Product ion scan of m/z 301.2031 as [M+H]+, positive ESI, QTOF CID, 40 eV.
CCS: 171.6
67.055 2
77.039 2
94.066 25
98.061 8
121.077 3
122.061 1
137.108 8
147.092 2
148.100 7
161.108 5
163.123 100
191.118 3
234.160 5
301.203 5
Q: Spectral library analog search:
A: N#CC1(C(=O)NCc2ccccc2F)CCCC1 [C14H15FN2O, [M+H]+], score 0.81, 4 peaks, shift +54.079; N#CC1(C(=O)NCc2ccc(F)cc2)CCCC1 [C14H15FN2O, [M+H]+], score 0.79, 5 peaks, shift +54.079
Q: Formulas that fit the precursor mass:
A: C17H24N4O (+2.7 ppm), C12H24F4N4 (+7.0 ppm), C14H28N4OS (-8.5 ppm); 11 CHNOPSFCl formulas within 10 ppm
Q: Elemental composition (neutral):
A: C17H24N4O
Q: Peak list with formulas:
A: 163.123 C10H15N2+, 137.108 C8H13N2+, 94.066 C6H8N+
Q: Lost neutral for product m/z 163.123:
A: C7H10N2O
Q: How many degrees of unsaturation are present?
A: 8
Q: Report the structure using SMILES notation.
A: CC(C)c1nc2c([nH]1)CC(C(=O)NCCn1cccc1)CC2
